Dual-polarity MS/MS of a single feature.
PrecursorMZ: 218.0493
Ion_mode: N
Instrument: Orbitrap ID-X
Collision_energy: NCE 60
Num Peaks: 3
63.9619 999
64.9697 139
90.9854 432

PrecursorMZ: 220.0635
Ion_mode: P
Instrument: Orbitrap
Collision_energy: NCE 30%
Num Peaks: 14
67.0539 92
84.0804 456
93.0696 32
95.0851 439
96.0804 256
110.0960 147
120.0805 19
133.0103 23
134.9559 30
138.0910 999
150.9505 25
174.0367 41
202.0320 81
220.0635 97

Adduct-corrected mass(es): 219.0566 from 218.0493 as [M-H]-; 219.0562 from 220.0635 as [M+H]+.
1. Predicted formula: C8H13NO4S
2. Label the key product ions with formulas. from the [M-H]- precursor, 90.9854 C2H3O2S-, 64.9697 HO2S-, 63.9619 O2S-
3. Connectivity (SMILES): CC12CCCN1S(=O)(=O)C(C(=O)O)C2
